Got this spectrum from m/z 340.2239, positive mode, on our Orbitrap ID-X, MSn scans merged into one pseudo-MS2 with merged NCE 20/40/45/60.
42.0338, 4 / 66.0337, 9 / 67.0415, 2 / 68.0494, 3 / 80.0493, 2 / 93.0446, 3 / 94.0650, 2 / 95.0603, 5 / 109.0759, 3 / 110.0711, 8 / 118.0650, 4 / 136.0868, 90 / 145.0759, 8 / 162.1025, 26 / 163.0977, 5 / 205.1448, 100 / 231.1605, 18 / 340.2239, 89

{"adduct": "[M+H]+", "candidate_formulas": "C18H25N7 (-1.5 ppm), C15H34FN3S2 (-3.5 ppm), C12H30ClN7O2 (+4.9 ppm); 12 CHNOPSFCl formulas within 5 ppm", "formula": "C18H25N7", "smiles": "Cc1ccc(N2CCN(c3nc(C)cc(N4CCCC4)n3)CC2)nn1"}
